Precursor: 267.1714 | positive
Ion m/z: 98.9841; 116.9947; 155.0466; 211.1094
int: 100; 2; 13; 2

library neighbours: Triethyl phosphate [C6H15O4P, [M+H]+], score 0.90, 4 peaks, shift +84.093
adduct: [M+H]+
formula: C12H27O4P
fragments: 155.0466 C4H12O4P+
rdbe: 0
smiles: CCCCOP(=O)(OCCCC)OCCCC
name: Tributyl phosphate
instrument: Orbitrap ID-X
collision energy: NCE 20%
